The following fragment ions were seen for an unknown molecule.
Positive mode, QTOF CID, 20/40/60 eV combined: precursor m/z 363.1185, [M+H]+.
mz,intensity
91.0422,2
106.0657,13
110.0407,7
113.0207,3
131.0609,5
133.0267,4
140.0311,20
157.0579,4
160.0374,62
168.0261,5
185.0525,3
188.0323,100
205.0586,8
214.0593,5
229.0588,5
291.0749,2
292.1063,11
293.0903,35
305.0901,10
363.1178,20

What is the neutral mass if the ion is [M+H]+? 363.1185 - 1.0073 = 362.1112 Da.
Formula: C16H13F3N6O, +2.6 ppm, RDBE 12 (one of 116 candidates at 10 ppm).
Formulas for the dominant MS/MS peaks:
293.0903 C15H12F3N2O+, loss of CH2N4
205.0586 C8H8F3N2O+, loss of C8H6N4
188.0323 C8H5F3NO+, loss of C8H9N5
160.0374 C7H5F3N+, loss of C9H9N5O
140.0311 C7H4F2N+, loss of C9H10FN5O
The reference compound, n1nnc(C(NC(=O)c2ccc(C(F)(F)F)nc2C)c2ccccc2)[nH]1, has the formula C16H13F3N6O.
